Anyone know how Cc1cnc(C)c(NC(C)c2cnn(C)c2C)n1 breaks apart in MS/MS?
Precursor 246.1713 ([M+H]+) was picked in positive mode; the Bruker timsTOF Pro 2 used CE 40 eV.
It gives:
<peaks>
(123.092, 1.00) [C7H11N2+]
(124.087, 0.73) [C6H10N3+]
(97.076, 0.21) [C5H9N2+]
(107.061, 0.07) [C6H7N2+]
(82.066, 0.05)
(80.050, 0.04) [C5H6N+]
(83.061, 0.04) [C4H7N2+]
(95.061, 0.02) [C5H7N2+]
</peaks>
Collision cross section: 164.3
